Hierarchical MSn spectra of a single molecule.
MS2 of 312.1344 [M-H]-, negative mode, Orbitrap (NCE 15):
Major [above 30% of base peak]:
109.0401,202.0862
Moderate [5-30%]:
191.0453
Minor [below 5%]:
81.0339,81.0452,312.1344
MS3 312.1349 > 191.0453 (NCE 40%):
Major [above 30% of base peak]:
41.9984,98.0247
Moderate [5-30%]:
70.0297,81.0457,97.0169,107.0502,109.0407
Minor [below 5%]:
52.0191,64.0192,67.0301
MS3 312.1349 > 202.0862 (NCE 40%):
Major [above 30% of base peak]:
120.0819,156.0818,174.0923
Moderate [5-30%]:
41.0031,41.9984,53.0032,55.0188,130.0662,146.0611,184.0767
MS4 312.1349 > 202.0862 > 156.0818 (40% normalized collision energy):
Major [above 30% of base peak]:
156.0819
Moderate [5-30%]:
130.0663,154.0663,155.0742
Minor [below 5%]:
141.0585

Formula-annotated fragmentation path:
C17H18N3O3- -(C8H11N)-> C9H7N2O3-
C17H18N3O3- -(C5H6N2O)-> C12H12NO2- -(CH2O2)-> C11H10N-
Write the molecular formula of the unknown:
C17H19N3O3
Connectivity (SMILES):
c1(C=NNC(=O)CCC(=O)Nc2ccc(C)cc2C)ccco1
